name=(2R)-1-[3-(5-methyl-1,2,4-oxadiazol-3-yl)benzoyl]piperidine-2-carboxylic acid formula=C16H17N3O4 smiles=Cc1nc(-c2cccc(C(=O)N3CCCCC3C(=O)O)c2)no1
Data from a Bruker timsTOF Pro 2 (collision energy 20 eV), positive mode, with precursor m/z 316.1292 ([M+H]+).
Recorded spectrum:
84.081  5 "C5H10N+" | 187.051  100 "C10H7N2O2+" | 270.124  13 "C15H16N3O2+" | 316.129  6 "C16H18N3O4+"
CCS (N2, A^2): 175.1
